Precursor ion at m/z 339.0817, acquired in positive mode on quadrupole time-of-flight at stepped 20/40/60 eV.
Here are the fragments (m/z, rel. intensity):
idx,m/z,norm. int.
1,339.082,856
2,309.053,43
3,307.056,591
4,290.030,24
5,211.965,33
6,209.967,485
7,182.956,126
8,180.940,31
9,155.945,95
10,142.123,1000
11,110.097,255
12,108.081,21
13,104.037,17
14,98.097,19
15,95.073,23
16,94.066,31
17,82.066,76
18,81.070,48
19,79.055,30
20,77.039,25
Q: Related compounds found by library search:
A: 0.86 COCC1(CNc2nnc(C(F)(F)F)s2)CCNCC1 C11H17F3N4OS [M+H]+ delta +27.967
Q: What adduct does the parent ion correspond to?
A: [M+H]+
Q: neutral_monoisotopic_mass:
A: 338.0742
Q: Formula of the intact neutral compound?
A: C14H19BrN4O
Q: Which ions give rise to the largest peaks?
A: 307.056 C13H16BrN4+; 209.967 C7H5BrN3+; 142.123 C8H16NO+
Q: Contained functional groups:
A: methoxy; secondary amine; nitrile; pyridine; piperidine; aryl bromide
Q: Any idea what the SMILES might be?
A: C1CC(CNc2ncc(Br)cc2C#N)(COC)CCN1
Q: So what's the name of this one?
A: 5-bromo-2-({[4-(methoxymethyl)piperidin-4-yl]methyl}amino)pyridine-3-carbonitrile
